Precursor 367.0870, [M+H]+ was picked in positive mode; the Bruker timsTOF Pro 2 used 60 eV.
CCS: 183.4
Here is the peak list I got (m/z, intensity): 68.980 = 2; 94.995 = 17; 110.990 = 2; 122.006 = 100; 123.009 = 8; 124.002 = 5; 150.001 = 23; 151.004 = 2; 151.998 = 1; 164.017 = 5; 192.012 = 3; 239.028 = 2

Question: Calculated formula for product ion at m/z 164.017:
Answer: C8H6NOS+
Question: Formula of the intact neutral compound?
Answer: C18H14N4O3S
Question: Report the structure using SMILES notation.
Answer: Cc1nnc(-c2ccccc2NC(=O)c2nc(-c3cccs3)oc2C)o1
